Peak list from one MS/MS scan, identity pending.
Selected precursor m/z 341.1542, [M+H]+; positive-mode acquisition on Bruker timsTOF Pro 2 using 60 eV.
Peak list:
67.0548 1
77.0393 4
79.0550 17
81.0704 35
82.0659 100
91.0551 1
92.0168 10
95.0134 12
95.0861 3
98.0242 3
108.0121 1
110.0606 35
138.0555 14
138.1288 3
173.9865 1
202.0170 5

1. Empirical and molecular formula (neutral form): C16H24N2O4S
2. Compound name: N,N-dimethyl-5-(2-methyl-octahydro-1H-indole-1-carbonyl)furan-2-sulfonamide
3. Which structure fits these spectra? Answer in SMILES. CC1CC2CCCCC2N1C(=O)c1ccc(S(=O)(=O)N(C)C)o1
